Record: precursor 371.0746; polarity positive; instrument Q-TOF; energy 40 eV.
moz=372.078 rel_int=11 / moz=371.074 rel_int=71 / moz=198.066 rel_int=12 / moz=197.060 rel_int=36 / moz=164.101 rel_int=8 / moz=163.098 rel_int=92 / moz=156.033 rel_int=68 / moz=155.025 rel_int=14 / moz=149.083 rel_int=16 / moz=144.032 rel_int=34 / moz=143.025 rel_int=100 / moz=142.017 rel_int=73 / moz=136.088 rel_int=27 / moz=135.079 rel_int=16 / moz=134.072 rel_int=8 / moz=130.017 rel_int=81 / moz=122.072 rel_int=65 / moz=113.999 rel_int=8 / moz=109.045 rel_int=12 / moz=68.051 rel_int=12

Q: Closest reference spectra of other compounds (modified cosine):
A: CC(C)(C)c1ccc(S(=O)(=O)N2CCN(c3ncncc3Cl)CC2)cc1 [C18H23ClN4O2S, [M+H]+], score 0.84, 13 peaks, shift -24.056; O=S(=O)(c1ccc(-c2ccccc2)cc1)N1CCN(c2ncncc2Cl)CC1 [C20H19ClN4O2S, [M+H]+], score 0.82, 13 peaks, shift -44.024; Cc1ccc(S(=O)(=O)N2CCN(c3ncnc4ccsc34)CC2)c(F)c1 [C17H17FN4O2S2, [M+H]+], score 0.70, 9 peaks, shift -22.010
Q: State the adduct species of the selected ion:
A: [M+H]+
Q: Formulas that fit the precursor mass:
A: C15H16ClFN4O2S (+1.8 ppm), C12H19F5O3S2 (-6.1 ppm), C20H10N4O4 (-7.8 ppm); 171 CHNOPSFCl formulas within 10 ppm
Q: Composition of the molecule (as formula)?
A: C15H16ClFN4O2S
Q: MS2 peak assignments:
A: 144.032 C5H7ClN3+; 109.045 C7H6F+; 68.051 C4H6N+
Q: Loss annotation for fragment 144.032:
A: C10H10FNO2S
Q: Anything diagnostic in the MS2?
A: 109.045 = fluorobenzyl
Q: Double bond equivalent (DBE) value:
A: 9
Q: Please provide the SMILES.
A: Cc1ccc(S(=O)(=O)N2CCN(c3ncncc3Cl)CC2)cc1F
